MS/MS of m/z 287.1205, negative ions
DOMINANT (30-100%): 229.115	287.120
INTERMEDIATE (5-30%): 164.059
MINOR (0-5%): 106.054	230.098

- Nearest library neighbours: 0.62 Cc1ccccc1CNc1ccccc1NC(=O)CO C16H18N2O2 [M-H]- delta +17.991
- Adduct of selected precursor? [M-H]-
- Possible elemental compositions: C17H21O2P (-0.5 ppm), C18H21ClO (-1.1 ppm), C16H17FN2O2 (+1.3 ppm), C14H22FO3P (-4.5 ppm), C9H22F2N4S2 (+8.3 ppm); 27 CHNOPSFCl formulas within 10 ppm
- Suggest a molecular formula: C16H17FN2O2
- Interpreted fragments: 229.115 C14H14FN2-, 164.059 C8H8N2O2-, 106.054 C6H6N2-
- Putative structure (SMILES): CC(Nc1cccc(NC(=O)CO)c1)c1cccc(F)c1
- Instrument: Bruker timsTOF Pro 2
- Collision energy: 20 eV
- Collision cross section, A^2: 173.5
